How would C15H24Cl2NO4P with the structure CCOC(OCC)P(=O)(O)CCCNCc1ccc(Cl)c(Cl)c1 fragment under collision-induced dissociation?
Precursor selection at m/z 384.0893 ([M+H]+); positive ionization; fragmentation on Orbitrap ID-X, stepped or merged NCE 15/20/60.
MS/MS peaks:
158.977 [100] [C7H5Cl2+] 264.011 [58] [C10H13Cl2NOP+] 292.006 [20] [C11H13Cl2NO2P+] 47.013 [11] 88.031 [7] [C3H7NP+] 246.001 [7] [C10H11Cl2NP+] 103.075 [5] [C5H11O2+] 122.037 [3] [C3H9NO2P+] 75.044 [3] [C3H7O2+] 216.035 [2] [C10H12Cl2N+]
